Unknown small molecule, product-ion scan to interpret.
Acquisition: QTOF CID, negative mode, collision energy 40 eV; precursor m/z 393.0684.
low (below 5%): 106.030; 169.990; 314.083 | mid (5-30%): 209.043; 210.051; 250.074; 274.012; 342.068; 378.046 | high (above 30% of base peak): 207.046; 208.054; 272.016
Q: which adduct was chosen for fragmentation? [M-H]-
Neutral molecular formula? C18H19ClN2O4S
Detected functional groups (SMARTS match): amide; methoxy; aniline nitrogen; sulfonamide; benzene ring; aryl chloride
Q: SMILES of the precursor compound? COc1ccc(NS(=O)(=O)c2cc(NC(=O)C3CCC3)ccc2Cl)cc1
